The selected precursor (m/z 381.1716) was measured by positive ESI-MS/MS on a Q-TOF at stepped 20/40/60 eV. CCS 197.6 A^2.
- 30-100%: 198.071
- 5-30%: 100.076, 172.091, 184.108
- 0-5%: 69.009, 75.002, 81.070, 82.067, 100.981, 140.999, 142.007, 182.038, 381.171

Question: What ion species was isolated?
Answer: [M+H]+
Question: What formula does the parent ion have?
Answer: C16H25N6O3S+
Question: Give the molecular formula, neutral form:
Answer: C16H24N6O3S
Question: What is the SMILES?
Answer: C(CC(C)C)c1nnc(NC(=O)NC2(c3nc(C)no3)CCOCC2)s1
Question: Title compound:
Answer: 1-[4-(3-methyl-1,2,4-oxadiazol-5-yl)oxan-4-yl]-3-[5-(3-methylbutyl)-1,3,4-thiadiazol-2-yl]urea
